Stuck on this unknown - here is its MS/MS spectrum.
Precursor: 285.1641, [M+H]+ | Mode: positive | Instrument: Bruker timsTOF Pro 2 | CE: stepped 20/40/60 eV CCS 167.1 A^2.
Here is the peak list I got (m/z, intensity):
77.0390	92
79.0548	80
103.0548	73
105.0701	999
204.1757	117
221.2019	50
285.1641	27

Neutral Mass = 284.1558
Precursor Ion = C14H25N2O2S+
Fragments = 105.0701 C8H9+, 103.0548 C8H7+, 79.0548 C6H7+, 77.0390 C6H5+
Diagnostic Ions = 77.0390 = phenyl
Formula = C14H24N2O2S
Rdbe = 4
Groups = primary amine, sulfonamide, benzene ring
Smiles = Cc1ccccc1CS(=O)(=O)NC(CN)CC(C)C
